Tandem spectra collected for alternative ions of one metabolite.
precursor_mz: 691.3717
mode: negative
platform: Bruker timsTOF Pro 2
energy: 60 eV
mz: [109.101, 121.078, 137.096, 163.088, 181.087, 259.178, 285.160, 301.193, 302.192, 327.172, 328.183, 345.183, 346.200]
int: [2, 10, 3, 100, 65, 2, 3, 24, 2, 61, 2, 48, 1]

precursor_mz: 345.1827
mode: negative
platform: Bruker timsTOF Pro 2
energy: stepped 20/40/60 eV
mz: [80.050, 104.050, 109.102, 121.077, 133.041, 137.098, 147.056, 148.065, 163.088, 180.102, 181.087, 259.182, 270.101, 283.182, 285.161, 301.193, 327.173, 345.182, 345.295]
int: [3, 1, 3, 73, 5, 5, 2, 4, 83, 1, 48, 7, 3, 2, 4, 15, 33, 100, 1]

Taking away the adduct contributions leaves 346.1895 from 691.3717 as [2M-H]-, 346.1900 from 345.1827 as [M-H]-.
Molecular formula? C19H26N2O4. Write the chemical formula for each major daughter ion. from the [2M-H]- precursor, 345.183 C19H25N2O4-; 327.172 C19H23N2O3-; 301.193 C18H25N2O2-; 181.087 C10H13O3-; 163.088 C9H11N2O-. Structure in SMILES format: CC(=O)Nc1cc(NC(=O)CC2(C(=O)O)CCCCCC2)ccc1C.
